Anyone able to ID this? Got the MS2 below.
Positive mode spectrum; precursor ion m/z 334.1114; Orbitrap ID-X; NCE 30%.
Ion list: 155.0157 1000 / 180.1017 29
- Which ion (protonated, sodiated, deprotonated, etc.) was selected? [M+H]+
- Write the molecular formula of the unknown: C17H19NO4S
- Please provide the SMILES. Cc1sc(C(=O)O)cc1CN(C)CC1COc2ccccc2O1
